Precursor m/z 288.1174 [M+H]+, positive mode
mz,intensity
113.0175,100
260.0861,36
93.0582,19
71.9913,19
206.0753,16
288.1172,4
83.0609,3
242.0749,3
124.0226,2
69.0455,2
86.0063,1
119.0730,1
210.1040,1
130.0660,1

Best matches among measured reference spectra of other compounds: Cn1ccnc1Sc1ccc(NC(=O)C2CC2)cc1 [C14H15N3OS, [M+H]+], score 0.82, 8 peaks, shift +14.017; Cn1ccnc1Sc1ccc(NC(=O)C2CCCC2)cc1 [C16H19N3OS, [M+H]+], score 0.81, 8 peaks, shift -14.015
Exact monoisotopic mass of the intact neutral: 287.1092
What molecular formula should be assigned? C15H17N3OS
SMILES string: Cn1ccnc1Sc1ccc(NC(=O)C2CCC2)cc1
Instrument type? Bruker timsTOF Pro 2
Energy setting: 40 eV
CCS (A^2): 174.5
